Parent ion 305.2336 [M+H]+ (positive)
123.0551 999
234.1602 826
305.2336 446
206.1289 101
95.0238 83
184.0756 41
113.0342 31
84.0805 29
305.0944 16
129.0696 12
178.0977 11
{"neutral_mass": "304.2263", "formula": "C17H28N4O", "diagnostic_ions": "84.0805 = tetrahydropyridinium (piperidine type)", "name": "1-(1-ETHYL-1H-PYRAZOLE-5-CARBONYL)-2-[2-(PYRROLIDIN-1-YL)ETHYL]PIPERIDINE", "smiles": "CCn1nccc1C(=O)N1CCCCC1CCN1CCCC1", "instrument": "Orbitrap ID-X", "collision_energy": "merged NCE 20/30/60"}
